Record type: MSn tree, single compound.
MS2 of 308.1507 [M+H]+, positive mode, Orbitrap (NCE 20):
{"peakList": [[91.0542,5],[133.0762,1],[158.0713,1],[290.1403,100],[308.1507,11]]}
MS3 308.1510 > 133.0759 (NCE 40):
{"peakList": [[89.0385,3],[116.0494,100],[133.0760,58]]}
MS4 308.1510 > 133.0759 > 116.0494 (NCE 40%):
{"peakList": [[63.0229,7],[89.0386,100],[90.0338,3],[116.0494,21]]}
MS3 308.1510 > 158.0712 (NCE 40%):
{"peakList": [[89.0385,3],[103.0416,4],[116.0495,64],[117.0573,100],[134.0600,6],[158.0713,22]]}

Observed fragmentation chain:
C17H18N5O+ -(C8H10N2O)-> C9H8N3+
Question: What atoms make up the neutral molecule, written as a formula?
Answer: C17H17N5O
Question: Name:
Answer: Ogerin
Question: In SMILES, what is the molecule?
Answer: Nc1nc(NCc2ccccc2)nc(-c2ccccc2CO)n1
